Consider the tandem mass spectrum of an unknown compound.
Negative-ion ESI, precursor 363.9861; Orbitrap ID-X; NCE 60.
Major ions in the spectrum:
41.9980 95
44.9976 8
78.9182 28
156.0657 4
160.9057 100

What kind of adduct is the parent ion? [M+HCOO]-. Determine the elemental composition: C11H14BrNO3S. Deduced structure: O=C(NCC1(O)CCOCC1)c1cc(Br)cs1.
